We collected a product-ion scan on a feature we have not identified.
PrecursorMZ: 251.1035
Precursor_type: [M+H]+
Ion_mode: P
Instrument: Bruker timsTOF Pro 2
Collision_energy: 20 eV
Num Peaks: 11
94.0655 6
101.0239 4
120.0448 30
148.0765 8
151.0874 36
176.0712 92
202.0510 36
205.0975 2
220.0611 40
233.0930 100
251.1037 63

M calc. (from [M+H]+): 251.1035 - 1.0073 = 250.0962 Da
Candidates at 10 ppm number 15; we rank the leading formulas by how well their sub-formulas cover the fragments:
C12H14N2O4 +3.5 ppm, 90%
C7H15ClN6O2 +6.9 ppm, 80%
C10H16F2N2OS +4.3 ppm, 63%
C10H11FN6O -6.5 ppm, 23%
We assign C12H14N2O4, which fits the MS/MS peaks best (+3.5 ppm; RDBE = 7).
Identify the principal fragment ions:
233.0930 C12H13N2O3+, loss of water (H2O)
220.0611 C11H10NO4+, loss of methylamine (CH5N)
202.0510 C11H8NO3+, loss of CH7NO
176.0712 C10H10NO2+, loss of C2H5NO2
151.0874 C8H11N2O+, loss of C4H4O3
Solution: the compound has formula C12H14N2O4 and SMILES c1(NC(=O)CCC(=O)O)ccc(C(=O)NC)cc1.
